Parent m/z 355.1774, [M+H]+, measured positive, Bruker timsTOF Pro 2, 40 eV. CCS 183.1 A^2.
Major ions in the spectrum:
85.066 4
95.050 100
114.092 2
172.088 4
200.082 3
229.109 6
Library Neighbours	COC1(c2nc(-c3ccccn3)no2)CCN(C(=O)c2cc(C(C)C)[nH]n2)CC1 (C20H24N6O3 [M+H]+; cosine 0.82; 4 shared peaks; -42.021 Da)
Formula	C19H22N4O3
Smiles	C1(OC)(c2nc(-c3ccccn3)no2)CCN(Cc2ccc(C)o2)CC1
